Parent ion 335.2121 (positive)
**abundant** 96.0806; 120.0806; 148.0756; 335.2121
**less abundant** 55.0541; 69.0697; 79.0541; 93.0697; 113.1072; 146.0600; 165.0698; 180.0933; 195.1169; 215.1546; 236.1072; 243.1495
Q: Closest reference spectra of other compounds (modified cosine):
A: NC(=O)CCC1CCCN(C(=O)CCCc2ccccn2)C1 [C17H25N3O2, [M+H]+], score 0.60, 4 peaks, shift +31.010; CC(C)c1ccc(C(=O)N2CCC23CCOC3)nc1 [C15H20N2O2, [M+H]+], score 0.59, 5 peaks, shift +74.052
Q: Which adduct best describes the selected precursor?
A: [M+H-H2O]+
Q: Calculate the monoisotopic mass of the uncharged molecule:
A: 352.2151
Q: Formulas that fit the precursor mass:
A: C13H30FN6O2P (+0.6 ppm), C22H28N2O2 (+0.9 ppm), C19H29FN2O3 (-2.4 ppm), C19H32ClF3 (+2.6 ppm); 15 CHNOPSFCl formulas within 5 ppm
Q: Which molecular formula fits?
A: C22H28N2O2
Q: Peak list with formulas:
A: 148.0756 C9H10NO+; 120.0806 C8H10N+; 96.0806 C6H10N+
Q: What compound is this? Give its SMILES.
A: c1cc(C)ccc1C(O)(C(=O)NNC1CCCCC1)c1ccc(C)cc1
Q: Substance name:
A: N'-cyclohexyl-2-hydroxy-2,2-bis(4-methylphenyl)acetohydrazide
Q: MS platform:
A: Orbitrap ID-X, MSn scans merged into one pseudo-MS2
Q: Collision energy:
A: merged NCE 20/30/40/60
